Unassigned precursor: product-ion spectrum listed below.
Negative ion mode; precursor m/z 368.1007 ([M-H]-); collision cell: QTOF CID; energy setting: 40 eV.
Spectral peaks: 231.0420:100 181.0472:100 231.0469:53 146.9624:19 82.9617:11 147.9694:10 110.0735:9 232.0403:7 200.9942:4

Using [M-H]-, the arithmetic 368.1007 + 1.0073 gives 369.1080 Da for M.
10 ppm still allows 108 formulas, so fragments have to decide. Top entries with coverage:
C10H21ClN7O4P -0.4 ppm, 93%
C12H18F3N5O3S -0.7 ppm, 100%
C15H20FN5OS2 -3.7 ppm, 100%
C9H19F4N5O4S -3.8 ppm, 97%
Fragment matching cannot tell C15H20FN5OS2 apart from C12H18F3N5O3S; the correct formula is C12H18F3N5O3S (-0.7 ppm, RDBE 5).
How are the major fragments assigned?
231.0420 C6H10F3N2O2S-, loss of C6H7N3O
147.9694 CHF3NO2S-, loss of C11H16N4O
146.9624 CF3NO2S-, loss of C11H17N4O
Fragment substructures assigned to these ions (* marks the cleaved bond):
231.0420 *NC1CCN(S(=O)(=O)C(F)(F)F)CC1
147.9694 *N(*)S(=O)(=O)C(F)(F)F
146.9624 *N(*)S(=O)(=O)C(F)(F)F
Verdict: CCn1cc(NC(=O)NC2CCN(S(=O)(=O)C(F)(F)F)CC2)cn1 (formula C12H18F3N5O3S).
